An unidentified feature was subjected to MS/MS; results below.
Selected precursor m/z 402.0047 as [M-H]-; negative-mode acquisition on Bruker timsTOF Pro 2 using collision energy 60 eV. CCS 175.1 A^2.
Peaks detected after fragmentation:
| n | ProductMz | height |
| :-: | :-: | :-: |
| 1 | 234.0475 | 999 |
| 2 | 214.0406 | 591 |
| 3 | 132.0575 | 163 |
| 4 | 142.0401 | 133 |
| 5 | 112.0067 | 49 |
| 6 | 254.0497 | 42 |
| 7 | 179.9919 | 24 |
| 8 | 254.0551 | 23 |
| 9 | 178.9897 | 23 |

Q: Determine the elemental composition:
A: C14H9ClF3N5O2S
Q: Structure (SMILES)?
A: c1ccc(NS(=O)(=O)c2cc(C(F)(F)F)ccc2Cl)c(-n2cnnn2)c1
